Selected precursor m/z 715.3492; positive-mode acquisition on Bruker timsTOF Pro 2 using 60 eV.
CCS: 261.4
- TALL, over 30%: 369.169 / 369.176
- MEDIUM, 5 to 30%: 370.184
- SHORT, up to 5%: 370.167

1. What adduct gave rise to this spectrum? [2M+Na]+
2. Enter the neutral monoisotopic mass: 346.1805
3. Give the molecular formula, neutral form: C18H23FN4O2
